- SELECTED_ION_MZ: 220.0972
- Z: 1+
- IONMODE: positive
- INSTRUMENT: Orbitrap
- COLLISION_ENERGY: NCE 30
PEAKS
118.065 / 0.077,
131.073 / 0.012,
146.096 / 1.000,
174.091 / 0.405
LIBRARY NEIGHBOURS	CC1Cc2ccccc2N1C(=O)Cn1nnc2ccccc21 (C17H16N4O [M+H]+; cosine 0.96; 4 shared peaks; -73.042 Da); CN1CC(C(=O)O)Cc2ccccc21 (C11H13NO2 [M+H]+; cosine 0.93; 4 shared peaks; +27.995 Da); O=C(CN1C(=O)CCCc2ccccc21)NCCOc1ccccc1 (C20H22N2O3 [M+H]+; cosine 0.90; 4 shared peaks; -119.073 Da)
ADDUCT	[M+H]+
FORMULA	C12H13NO3
FRAGMENTS	174.091 C11H12NO+; 146.096 C10H12N+; 118.065 C8H8N+
SMILES	O=C(O)CN1C(=O)CCCc2ccccc21
